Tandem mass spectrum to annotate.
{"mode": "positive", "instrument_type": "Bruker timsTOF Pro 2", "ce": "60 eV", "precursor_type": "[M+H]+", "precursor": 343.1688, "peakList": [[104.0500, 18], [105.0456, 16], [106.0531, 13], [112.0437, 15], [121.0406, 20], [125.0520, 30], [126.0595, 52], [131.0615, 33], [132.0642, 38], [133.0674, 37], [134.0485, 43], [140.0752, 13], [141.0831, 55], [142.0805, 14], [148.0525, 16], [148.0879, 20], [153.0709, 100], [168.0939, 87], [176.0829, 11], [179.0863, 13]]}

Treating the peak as [M+H]+ leaves a neutral of 343.1688 - 1.0073 = 342.1615 Da.
Filtering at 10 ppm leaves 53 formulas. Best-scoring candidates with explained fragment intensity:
C14H20F2N6O2 -0.2 ppm, 71%
C15H24FN4O2P -1.7 ppm, 84%
C16H24ClFN4O -2.2 ppm, 66%
C17H19FN6O +3.2 ppm, 84%
C14H23FN6OS -6.7 ppm, 72%
Tie-break: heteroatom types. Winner C17H19FN6O (+3.2 ppm, RDBE 11); runner-up C15H24FN4O2P needs more element kinds.
Interpretation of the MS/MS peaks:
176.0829 C9H10N3O+, loss of C8H10FN3
168.0939 C8H11FN3+, loss of C9H9N3O
148.0525 C7H6N3O+, loss of C10H14FN3
126.0595 C6H7FN2+, loss of C11H13N4O
125.0520 C6H6FN2+, loss of C11H14N4O
112.0437 C5H5FN2+, loss of C12H15N4O
Explained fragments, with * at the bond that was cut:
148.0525 *N(*)c1cccc2[nH]c(=O)[nH]c12
126.0595 *c1ncnc(CC)c1F
125.0520 *c1ncnc(CC)c1F
112.0437 *Cc1ncnc(*)c1F
Identified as CCc1ncnc(N2CCN(c3cccc4[nH]c(=O)[nH]c34)CC2)c1F (molecular formula C17H19FN6O).
